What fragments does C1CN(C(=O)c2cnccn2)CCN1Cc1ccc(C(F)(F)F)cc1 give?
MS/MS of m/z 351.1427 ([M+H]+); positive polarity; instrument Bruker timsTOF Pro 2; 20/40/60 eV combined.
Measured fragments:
**INTENSE (30-100%)** 159.042, 351.144
**MODERATE (5-30%)** 109.045, 150.067, 176.082, 308.101
**FAINT (0-5%)** 79.029, 84.068, 119.029, 139.036, 191.093
Collision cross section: 184.9
